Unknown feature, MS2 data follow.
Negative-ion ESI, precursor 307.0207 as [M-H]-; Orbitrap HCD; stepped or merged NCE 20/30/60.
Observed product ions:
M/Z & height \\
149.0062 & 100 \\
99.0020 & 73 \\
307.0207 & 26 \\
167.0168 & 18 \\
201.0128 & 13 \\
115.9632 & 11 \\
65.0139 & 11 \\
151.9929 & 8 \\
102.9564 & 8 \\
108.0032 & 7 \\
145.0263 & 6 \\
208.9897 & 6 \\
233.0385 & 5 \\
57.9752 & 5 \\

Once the [M-H]- adduct is accounted for, M = 307.0207 + 1.0073 = 308.0280 Da.
Q: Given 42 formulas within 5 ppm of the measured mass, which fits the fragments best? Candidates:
C8H13ClN6OS2 -0.3 ppm, 93%
C6H15ClFN4O3PS +1.5 ppm, 91%
C13H12N2O3S2 -3.1 ppm, 93%
Rather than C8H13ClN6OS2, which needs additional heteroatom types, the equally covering C13H12N2O3S2 is selected (-3.1 ppm, RDBE 9).
Here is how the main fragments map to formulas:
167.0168 C8H7O2S-, loss of C5H4N2OS
151.9929 C7H4O2S-, loss of C6H7N2OS
149.0062 C8H5OS-, loss of C5H6N2O2S
108.0032 C6H4S-, loss of C7H7N2O3S
99.0020 C3H3N2S-, loss of C10H8O3S
57.9752 CNS-, loss of C12H11NO3S
Interpreted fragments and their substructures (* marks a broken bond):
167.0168 *Sc1ccccc1C(=O)OC
151.9929 *OC(=O)c1ccccc1S*
108.0032 *Sc1ccccc1*
99.0020 *Nc1nccs1
Best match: COC(=O)c1ccccc1SCC(=O)Nc1nccs1 [C13H12N2O3S2]
